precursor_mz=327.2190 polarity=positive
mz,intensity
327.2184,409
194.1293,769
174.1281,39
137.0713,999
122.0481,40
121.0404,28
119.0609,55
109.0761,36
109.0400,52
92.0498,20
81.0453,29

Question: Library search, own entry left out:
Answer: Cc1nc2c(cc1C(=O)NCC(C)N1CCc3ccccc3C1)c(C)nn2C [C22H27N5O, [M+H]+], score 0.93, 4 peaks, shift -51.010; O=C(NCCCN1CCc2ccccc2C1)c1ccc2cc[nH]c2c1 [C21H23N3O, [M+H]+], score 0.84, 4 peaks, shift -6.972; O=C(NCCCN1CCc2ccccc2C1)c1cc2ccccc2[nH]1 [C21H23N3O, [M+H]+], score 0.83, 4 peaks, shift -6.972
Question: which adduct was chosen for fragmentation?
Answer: [M+H]+
Question: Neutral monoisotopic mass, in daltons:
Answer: 326.2107
Question: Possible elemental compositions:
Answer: C17H31N2O2P (-1.8 ppm), C18H31ClN2O (-2.4 ppm), C19H26N4O (+3.3 ppm), C16H30N4OS (-7.1 ppm); 19 CHNOPSFCl formulas within 10 ppm
Question: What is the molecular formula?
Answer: C19H26N4O
Question: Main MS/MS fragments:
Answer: 194.1293 C10H16N3O+, 174.1281 C12H16N+, 137.0713 C7H9N2O+, 122.0481 C6H6N2O+, 119.0609 C7H7N2+, 109.0761 C6H9N2+, 109.0400 C5H5N2O+
Question: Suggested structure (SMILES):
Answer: CC(C)c1[nH]ncc1C(=O)NCC(C)N1CCc2ccccc2C1
Question: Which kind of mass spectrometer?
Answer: Bruker timsTOF Pro 2
Question: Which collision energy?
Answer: stepped 20/40/60 eV
